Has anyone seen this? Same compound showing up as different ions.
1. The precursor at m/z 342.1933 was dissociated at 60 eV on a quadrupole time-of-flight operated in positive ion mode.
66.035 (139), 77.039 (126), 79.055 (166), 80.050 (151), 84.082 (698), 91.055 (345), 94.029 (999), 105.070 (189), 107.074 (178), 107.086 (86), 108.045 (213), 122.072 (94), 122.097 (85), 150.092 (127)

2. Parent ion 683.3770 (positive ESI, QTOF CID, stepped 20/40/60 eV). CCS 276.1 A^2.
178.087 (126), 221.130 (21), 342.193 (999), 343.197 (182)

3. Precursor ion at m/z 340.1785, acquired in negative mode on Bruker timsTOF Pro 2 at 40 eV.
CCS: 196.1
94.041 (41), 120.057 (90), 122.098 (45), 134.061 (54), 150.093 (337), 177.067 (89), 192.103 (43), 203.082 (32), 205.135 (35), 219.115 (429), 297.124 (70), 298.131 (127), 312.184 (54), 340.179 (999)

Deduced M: 341.1860 from 342.1933 as [M+H]+; 341.1849 from 683.3770 as [2M+H]+; 341.1858 from 340.1785 as [M-H]-.
formula	C18H23N5O2
fragments	from the [M-H]- precursor, 298.131 C15H16N5O2-, 219.115 C12H15N2O2-, 177.067 C9H9N2O2-, 150.093 C9H12NO-, 120.057 C6H6N3-
name	6-(2-methylpropyl)-4-[4-(pyrimidin-2-yl)piperazine-1-carbonyl]pyridin-2-ol
smiles	CC(C)Cc1cc(C(=O)N2CCN(c3ncccn3)CC2)cc(O)n1
